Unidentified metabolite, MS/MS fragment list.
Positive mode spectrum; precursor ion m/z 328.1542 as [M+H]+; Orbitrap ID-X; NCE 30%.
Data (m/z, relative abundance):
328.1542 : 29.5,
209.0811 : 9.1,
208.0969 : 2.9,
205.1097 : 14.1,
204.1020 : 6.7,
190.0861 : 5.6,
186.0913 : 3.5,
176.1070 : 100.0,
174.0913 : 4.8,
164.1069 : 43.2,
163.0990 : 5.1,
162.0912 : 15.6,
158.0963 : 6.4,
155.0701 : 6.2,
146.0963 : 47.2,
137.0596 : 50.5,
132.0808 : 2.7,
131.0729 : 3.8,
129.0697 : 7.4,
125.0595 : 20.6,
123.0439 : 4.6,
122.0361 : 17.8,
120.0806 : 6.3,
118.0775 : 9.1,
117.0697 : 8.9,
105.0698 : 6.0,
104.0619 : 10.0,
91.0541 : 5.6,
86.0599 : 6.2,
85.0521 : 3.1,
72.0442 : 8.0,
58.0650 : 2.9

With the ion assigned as [M+H]+, the free molecule has mass 328.1542 - 1.0073 = 327.1469.
Formula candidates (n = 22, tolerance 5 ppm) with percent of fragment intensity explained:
C19H21NO4 -0.4 ppm, 100%
C12H21N7O2S -2.5 ppm, 99%
C13H22N5O3P +2.7 ppm, 98%
C16H22FNO5 -3.9 ppm, 99%
In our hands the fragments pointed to C19H21NO4: -0.4 ppm, RDBE 10.
Top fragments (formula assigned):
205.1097 C12H15NO2+, loss of C7H7O2
176.1070 C11H14NO+, loss of C8H8O3
164.1069 C10H14NO+, loss of C9H8O3
162.0912 C10H12NO+, loss of C9H10O3
146.0963 C10H12N+, loss of C9H10O4
137.0596 C8H9O2+, loss of C11H13NO2
125.0595 C7H9O2+, loss of C12H13NO2
122.0361 C7H6O2+, loss of C12H16NO2
104.0619 C8H8+, loss of C11H14NO4
Observed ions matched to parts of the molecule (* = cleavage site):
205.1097 *CC(=O)N1CCOC(c2ccccc2)C1
164.1069 *N1CCOC(c2ccccc2)C1
162.0912 *N1CCOC(c2ccccc2)C1
137.0596 *COc1ccccc1OC
Result: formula C19H21NO4, SMILES COc1ccccc1OCC(=O)N1CCOC(c2ccccc2)C1
